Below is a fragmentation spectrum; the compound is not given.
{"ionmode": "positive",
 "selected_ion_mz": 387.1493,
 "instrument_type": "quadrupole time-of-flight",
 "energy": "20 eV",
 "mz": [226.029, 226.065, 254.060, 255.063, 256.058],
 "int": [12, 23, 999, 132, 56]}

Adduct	[M+H]+
Formula	C19H22N4O3S
Groups	ester, amide, thioether, benzene ring, pyrimidine
Smiles	CCOC(=O)c1cnc(SC(C)C(=O)N2CCc3ccccc3C2)nc1N
